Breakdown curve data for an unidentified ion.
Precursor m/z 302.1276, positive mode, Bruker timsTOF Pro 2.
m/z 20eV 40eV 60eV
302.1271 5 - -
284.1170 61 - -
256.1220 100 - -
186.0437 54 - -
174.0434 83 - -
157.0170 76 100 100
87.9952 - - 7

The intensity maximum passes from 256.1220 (C12H19ClN3O+) at low energy to 157.0170 (C6H6ClN2O+) at high energy.
{"adduct": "[M+H]+", "fragments": "284.1170 C13H19ClN3O2+; 256.1220 C12H19ClN3O+; 186.0437 C7H9ClN3O+; 174.0434 C6H9ClN3O+; 157.0170 C6H6ClN2O+", "formula": "C13H20ClN3O3", "smiles": "CCC(CC)(CNC(=O)c1nn(C)c(C)c1Cl)C(=O)O"}
